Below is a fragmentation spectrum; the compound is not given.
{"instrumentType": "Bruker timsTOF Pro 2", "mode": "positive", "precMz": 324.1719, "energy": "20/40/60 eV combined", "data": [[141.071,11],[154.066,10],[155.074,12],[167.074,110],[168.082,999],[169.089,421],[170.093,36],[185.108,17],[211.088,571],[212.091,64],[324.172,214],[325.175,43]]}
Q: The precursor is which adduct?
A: [M+H]+
Q: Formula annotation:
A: C19H21N3O2
Q: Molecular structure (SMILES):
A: CN1CCCC(C(=O)NCc2ccc(-c3cccnc3)cc2)C1=O
